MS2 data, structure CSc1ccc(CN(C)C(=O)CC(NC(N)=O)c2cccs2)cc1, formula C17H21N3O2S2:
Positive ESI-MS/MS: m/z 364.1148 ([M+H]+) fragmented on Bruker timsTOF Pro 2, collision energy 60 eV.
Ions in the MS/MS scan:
- minor [below 5%]: 78.047 [C6H6+] 109.011 [C6H5S+] 112.022 [C5H6NS+] 125.043 [C7H9S+]
- intermediate [5-30%]: 97.011 [C5H5S+] 121.011 [C7H5S+] 151.045 [C8H9NS+] 166.069 [C9H12NS+]
- dominant [above 30% of base peak]: 122.019 [C7H6S+] 137.042 [C8H9S+]
